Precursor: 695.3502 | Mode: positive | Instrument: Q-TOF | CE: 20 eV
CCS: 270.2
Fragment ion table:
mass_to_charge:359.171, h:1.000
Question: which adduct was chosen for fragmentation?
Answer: [2M+Na]+
Question: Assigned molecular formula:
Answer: C16H24N4O4
